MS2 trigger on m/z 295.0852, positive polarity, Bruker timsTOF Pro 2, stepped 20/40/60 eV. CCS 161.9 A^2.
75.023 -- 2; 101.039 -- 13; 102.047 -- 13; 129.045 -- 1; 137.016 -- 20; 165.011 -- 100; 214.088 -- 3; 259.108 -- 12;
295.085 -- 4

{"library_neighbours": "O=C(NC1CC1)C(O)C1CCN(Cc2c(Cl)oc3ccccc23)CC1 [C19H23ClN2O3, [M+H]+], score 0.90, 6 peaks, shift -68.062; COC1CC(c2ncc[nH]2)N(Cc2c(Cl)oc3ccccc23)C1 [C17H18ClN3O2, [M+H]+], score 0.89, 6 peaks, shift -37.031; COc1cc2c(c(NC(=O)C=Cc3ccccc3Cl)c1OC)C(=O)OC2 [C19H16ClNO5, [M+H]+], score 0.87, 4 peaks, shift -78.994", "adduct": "[M+H]+", "neutral_mass": "294.0771", "formula": "C14H15ClN2O3", "groups": "amide; alcohol; tertiary amine; benzene ring; pyrrolidine; furan; aryl chloride", "smiles": "NC(=O)C1CC(O)CN1Cc1c(Cl)oc2ccccc12"}
